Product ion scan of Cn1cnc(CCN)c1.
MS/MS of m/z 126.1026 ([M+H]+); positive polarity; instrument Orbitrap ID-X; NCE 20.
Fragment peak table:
mass | 68.0493 | 97.0758 | 109.0758 | 126.1024
Height | 4 | 6 | 100 | 20
